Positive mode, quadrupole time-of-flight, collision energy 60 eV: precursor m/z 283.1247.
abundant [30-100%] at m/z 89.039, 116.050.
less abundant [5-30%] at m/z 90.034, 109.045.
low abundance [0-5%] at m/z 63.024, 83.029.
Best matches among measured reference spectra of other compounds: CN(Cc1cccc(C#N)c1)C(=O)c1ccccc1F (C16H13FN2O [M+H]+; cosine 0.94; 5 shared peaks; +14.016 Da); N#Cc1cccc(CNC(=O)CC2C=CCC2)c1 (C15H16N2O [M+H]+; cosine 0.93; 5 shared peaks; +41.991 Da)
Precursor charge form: [M+H]+
So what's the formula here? C17H15FN2O
Diagnostic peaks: 109.045 = fluorobenzyl
Best-matching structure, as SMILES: CN(Cc1cccc(C#N)c1)C(=O)Cc1ccccc1F
